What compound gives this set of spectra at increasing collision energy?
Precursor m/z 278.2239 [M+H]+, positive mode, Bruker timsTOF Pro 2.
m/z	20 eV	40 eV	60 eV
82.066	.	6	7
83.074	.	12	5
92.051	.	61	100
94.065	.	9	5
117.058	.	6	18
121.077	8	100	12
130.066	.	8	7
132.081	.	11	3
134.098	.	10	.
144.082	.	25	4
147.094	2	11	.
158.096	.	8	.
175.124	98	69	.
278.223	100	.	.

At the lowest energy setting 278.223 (C16H28N3O+) is the base peak; at the highest, 92.051 (C6H6N+) is.
FORMULA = C16H27N3O
SMILES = CCC(C)(O)CNC1CCN(Cc2ccccn2)CC1
